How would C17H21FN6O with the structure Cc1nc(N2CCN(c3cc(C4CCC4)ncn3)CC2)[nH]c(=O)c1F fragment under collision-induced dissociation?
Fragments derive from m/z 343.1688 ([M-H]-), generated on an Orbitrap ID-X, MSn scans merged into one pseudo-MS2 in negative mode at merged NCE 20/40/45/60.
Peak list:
> 30 %:
67.0301 / 120.0566 / 148.0878 / 168.0575 / 194.0732 / 343.1685
5–30 %:
40.0191 / 41.0144 / 93.0458
≤ 5 %:
41.9984 / 65.0144
